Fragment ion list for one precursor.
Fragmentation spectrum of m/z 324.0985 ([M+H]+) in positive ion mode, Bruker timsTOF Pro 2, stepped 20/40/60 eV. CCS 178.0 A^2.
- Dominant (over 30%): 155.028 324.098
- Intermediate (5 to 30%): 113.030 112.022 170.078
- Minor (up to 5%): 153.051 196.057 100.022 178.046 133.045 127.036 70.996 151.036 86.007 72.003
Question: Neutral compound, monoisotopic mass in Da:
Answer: 323.0904
Question: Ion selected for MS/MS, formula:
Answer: C15H16F2N3OS+
Question: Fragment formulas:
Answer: 155.028 C6H7N2OS+; 113.030 C5H7NS+; 112.022 C5H6NS+
Question: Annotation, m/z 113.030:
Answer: C5H7NS+
Question: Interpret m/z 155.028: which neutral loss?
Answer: C9H9F2N
Question: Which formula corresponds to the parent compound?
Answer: C15H15F2N3OS
Question: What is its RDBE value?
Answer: 9
Question: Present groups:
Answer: urea, benzene ring, thiazole, aryl fluoride
Question: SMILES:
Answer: Cc1ncc(CNC(=O)N2CCc3c(F)ccc(F)c3C2)s1
